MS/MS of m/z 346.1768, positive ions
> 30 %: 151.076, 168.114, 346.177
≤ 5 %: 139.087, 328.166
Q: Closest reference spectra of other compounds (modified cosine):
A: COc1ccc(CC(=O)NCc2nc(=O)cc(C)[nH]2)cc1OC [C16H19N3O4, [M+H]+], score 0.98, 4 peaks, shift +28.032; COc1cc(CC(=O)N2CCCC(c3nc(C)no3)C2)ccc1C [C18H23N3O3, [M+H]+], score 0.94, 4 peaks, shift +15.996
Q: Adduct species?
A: [M+H]+
Q: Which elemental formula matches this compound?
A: C18H23N3O4
Q: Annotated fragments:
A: 168.114 C8H14N3O+; 151.076 C9H11O2+
Q: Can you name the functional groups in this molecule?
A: amide; methoxy; benzene ring; piperidine
Q: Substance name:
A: 2-(3,4-dimethoxyphenyl)-1-[3-(3-methyl-1,2,4-oxadiazol-5-yl)piperidin-1-yl]ethan-1-one
Q: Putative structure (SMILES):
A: COc1ccc(CC(=O)N2CCCC(c3nc(C)no3)C2)cc1OC
Q: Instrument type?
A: Bruker timsTOF Pro 2
Q: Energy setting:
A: 20 eV
Q: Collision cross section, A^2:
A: 176.0
